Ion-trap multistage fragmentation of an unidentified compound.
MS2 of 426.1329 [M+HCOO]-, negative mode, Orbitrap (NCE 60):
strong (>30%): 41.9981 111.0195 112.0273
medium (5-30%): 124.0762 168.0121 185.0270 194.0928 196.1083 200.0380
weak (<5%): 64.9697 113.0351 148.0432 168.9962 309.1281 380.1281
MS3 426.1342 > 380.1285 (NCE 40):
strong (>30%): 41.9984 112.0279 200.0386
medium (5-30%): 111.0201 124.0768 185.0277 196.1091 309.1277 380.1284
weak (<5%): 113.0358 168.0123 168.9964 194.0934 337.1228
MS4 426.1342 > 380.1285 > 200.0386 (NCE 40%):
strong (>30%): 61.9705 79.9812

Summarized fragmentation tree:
C18H24N3O7S- -(CH2O2)-> C17H22N3O5S- -(C9H12N2O2)-> C8H10NO3S-
Formula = C17H23N3O5S
Smiles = COCc1ccccc1S(=O)(=O)N1CCC(C2(C)NC(=O)NC2=O)CC1
